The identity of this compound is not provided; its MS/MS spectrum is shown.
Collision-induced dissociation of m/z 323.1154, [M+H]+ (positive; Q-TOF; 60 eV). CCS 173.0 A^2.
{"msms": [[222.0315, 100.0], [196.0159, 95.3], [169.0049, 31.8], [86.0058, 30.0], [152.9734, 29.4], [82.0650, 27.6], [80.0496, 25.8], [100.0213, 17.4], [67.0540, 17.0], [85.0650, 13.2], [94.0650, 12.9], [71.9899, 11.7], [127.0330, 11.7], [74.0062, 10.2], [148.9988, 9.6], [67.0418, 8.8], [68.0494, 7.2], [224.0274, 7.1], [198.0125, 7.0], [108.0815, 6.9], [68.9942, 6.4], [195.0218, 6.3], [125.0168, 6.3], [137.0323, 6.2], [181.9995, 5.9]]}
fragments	222.0315 C7H7F3N3S+, 196.0159 C5H5F3N3S+, 152.9734 C3F3N2S+
formula	C12H17F3N4OS
rdbe	5
groups	tertiary amine; aniline nitrogen; piperazine; trifluoromethyl
smiles	FC(F)(F)c1nnc(N2CCN(CC3CCCO3)CC2)s1
